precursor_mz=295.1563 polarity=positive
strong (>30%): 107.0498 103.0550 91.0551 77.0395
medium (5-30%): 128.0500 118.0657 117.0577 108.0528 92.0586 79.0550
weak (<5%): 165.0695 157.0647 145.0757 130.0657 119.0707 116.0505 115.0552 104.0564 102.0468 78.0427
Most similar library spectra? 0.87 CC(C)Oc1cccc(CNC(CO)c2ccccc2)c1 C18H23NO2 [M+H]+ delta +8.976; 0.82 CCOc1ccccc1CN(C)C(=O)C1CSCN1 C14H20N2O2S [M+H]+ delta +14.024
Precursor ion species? [M+H]+
Which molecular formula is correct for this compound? C17H18N4O
Fragmentation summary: 128.0500 C9H6N+, 118.0657 C8H8N+, 117.0577 C8H7N+, 107.0498 C7H7O+, 103.0550 C8H7+, 91.0551 C7H7+, 79.0550 C6H7+, 77.0395 C6H5+
Suggested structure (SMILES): N(Cc1cccc(O)c1)C(Cn1cncn1)c1ccccc1
Instrument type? Bruker timsTOF Pro 2
CE: 60 eV
Collision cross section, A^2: 170.9
